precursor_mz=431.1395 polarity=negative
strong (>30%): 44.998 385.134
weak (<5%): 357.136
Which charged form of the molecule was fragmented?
[M+HCOO]-
Based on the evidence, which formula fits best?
C19H22N4O3S
Assign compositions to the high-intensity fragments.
385.134 C19H21N4O3S-
Elucidated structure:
CC1Oc2ccccc2N(CC(=O)NC2CCN(c3nccs3)CC2)C1=O
MS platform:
Orbitrap ID-X
Which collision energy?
NCE 20%
